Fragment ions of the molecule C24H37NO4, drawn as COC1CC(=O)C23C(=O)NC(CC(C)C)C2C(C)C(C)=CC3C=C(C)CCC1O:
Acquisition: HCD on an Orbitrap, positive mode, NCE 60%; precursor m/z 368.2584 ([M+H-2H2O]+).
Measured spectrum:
mz,intensity
93.070,17
96.044,100
105.070,18
131.086,20
145.101,18
162.055,19
166.086,26
169.101,20
